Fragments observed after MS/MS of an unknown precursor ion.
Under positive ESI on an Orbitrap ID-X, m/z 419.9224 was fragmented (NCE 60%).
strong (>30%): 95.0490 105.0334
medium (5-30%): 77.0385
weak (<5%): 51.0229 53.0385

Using [M+H]+, the arithmetic 419.9224 - 1.0073 gives 418.9151 Da for M.
Allowing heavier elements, C17H11Br2NO2 fits at -1.3 ppm (RDBE 12).
Explained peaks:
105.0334 C7H5O+, loss of C10H7Br2NO; benzoyl
95.0490 C6H7O+, loss of C11H5Br2NO
77.0385 C6H5+, loss of C11H7Br2NO2; phenyl
Which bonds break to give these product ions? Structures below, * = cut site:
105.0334 *C(=O)c1ccccc1
77.0385 *c1ccccc1
Name: Broxaldine; Formula: C17H11Br2NO2; SMILES: Cc1ccc2c(Br)cc(Br)c(OC(=O)c3ccccc3)c2n1
What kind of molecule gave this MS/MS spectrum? Organoheterocyclic compounds > Quinolines and derivatives > Haloquinolines
